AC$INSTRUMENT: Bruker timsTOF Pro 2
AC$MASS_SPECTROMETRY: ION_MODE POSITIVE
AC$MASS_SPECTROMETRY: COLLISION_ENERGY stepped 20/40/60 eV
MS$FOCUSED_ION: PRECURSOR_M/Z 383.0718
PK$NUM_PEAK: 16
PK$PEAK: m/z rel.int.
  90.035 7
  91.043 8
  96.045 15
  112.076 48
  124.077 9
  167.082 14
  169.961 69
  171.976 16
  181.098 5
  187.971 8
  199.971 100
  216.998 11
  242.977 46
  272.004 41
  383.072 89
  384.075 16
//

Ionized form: [M+H]+. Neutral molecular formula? C15H19BrN4O3. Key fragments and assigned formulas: 272.004 C9H11BrN3O2+; 242.977 C8H8BrN2O2+; 199.971 C7H7BrNO+; 171.976 C6H7BrN+; 169.961 C6H5BrN+; 167.082 C8H11N2O2+; 112.076 C6H10NO+; 96.045 C5H6NO+. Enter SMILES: CCc1noc(C)c1CNC(=O)NCc1cc(Br)cnc1OC.
